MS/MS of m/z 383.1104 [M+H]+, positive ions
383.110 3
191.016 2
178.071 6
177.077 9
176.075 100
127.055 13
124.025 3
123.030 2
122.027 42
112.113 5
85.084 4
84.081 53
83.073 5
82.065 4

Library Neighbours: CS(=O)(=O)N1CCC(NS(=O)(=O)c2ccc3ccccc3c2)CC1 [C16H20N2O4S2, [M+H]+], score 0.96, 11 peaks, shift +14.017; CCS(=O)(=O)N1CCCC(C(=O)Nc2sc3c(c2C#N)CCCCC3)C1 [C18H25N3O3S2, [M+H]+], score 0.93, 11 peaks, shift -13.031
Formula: C17H22N2O4S2
Fragments: 176.075 C7H14NO2S+, 127.055 C10H7+, 122.027 C3H8NO2S+, 84.081 C5H10N+, 83.073 C5H9N+, 82.065 C5H8N+
Smiles: CCS(=O)(=O)N1CCC(NS(=O)(=O)c2ccc3ccccc3c2)CC1
Instrument: Bruker timsTOF Pro 2
Collision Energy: stepped 20/40/60 eV
Ccs: 182.8
